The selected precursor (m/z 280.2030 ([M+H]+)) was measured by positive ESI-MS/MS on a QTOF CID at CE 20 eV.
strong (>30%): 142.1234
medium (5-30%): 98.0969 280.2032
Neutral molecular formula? C15H25N3O2
Write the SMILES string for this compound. OCCC1CCCCN1Cc1nc(C2CCCC2)no1
Library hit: 2-{1-[(3-cyclopentyl-1,2,4-oxadiazol-5-yl)methyl]piperidin-2-yl}ethan-1-ol
